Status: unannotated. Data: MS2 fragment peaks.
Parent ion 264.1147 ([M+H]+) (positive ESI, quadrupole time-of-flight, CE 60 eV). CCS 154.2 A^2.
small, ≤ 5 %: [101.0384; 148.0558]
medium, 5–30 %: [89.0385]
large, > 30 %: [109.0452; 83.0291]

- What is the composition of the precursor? C13H15FN3O2+
- Identify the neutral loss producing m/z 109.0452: C6H9N3O2
- Elemental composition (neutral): C13H14FN3O2
- 2D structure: Cc1cc(NC(=O)N(C)Cc2ccc(F)cc2)no1
